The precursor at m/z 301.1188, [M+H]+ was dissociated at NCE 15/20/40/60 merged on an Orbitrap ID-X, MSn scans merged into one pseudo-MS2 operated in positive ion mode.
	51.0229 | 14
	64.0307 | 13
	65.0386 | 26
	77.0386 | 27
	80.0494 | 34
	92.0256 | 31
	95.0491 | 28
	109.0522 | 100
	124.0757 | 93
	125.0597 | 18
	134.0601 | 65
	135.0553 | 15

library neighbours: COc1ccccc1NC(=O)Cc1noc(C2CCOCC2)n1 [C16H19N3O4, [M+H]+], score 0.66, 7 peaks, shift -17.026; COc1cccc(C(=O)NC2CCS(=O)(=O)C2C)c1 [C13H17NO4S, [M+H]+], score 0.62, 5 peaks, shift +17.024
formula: C16H16N2O4
fragments: 134.0601 C8H8NO+; 124.0757 C7H10NO+; 109.0522 C6H7NO+; 95.0491 C6H7O+; 92.0256 C6H4O+; 80.0494 C5H6N+; 77.0386 C6H5+; 65.0386 C5H5+
rdbe: 10
smiles: COc1ccc(C=NOC(=O)Nc2ccccc2OC)cc1
